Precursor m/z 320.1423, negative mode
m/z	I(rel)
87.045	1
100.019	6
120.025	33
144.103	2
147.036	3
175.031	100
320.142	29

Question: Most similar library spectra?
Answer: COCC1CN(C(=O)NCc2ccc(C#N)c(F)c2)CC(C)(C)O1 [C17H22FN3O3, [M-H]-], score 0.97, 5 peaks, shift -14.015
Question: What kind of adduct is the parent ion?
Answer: [M-H]-
Question: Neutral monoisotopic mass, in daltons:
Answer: 321.1489
Question: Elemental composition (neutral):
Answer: C16H20FN3O3
Question: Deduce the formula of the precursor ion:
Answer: C16H19FN3O3-
Question: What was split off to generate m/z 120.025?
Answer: C9H16N2O3
Question: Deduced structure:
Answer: CCOCC1CN(C(=O)NCc2ccc(C#N)c(F)c2)CCO1
Question: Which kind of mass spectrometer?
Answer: Bruker timsTOF Pro 2
Question: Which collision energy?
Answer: 20/40/60 eV combined
Question: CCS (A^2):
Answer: 180.5
